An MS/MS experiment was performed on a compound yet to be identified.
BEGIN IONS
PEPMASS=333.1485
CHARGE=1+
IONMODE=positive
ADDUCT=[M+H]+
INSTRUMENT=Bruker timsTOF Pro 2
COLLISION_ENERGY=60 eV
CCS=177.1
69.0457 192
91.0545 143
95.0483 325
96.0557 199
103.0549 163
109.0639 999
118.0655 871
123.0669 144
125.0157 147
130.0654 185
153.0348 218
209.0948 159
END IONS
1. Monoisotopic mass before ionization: 332.1404
2. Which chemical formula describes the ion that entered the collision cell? C17H22ClN4O+
3. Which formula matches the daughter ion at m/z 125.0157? C7H6Cl+
4. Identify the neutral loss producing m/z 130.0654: C8H14ClN3O
5. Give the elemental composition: C17H21ClN4O
6. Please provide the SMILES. CC1(C)COC(c2ccccc2Cl)CN1Cc1nccc(N)n1
